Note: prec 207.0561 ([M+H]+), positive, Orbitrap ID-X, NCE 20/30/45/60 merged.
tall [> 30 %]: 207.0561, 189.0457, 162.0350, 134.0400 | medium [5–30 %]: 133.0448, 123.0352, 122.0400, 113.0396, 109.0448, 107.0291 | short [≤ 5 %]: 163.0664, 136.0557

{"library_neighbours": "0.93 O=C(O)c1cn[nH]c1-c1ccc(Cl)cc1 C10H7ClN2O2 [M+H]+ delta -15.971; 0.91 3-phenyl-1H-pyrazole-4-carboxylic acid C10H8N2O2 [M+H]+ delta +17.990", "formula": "C10H7FN2O2", "neutral_losses": "H2O (water) to 189.0457; CO2 (carbon dioxide) to 163.0664", "rdbe": "8", "name": "3-(4-fluorophenyl)-1H-pyrazole-4-carboxylic acid", "smiles": "O=C(O)c1cn[nH]c1-c1ccc(F)cc1"}
